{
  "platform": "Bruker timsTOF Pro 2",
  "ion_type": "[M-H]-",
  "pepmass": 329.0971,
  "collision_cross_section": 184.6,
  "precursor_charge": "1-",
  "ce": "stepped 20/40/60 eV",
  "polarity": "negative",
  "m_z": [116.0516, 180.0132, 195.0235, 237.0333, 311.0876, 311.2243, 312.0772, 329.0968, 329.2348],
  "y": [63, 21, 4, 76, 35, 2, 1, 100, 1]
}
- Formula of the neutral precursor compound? C17H18N2O3S
- Write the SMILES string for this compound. N#Cc1cccc(CS(=O)(=O)NCC(O)Cc2ccccc2)c1
